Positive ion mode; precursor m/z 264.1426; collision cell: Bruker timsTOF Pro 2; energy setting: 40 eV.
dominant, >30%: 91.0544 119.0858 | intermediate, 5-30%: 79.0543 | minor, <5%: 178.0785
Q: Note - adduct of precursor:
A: [M+H-H2O]+
Q: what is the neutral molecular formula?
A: C15H23NO2S
Q: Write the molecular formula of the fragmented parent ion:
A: C15H22NOS+
Q: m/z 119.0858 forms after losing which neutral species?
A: C6H11NOS
Q: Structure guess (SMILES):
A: CSCC(C)(O)CNC(=O)C(C)(C)c1ccccc1
Q: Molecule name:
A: N-[2-hydroxy-2-methyl-3-(methylsulfanyl)propyl]-2-methyl-2-phenylpropanamide
